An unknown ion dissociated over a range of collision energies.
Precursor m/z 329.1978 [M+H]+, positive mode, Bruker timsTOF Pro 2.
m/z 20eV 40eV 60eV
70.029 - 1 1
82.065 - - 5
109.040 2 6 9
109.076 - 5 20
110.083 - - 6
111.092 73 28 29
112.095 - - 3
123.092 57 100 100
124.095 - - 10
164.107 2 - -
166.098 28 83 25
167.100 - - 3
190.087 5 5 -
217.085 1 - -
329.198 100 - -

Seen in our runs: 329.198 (C18H25N4O2+) tops the low-energy scan, 123.092 (C7H11N2+) tops the high-energy scan.
fragments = 166.098 C8H12N3O+, 123.092 C7H11N2+, 111.092 C6H11N2+, 109.076 C6H9N2+
formula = C18H24N4O2
smiles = C(=O)(NCc1c(C)nn(C)c1C)N1CCOC(c2ccccc2)C1
name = 2-phenyl-N-[(1,3,5-trimethyl-1H-pyrazol-4-yl)methyl]morpholine-4-carboxamide
